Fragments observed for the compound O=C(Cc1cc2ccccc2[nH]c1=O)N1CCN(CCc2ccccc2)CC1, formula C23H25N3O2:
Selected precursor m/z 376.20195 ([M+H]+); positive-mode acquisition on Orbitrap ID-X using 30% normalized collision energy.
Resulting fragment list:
big peaks (over 30%): m/z 158.06018 / 186.05515 / 191.15448
small peaks (up to 5%): m/z 174.06653
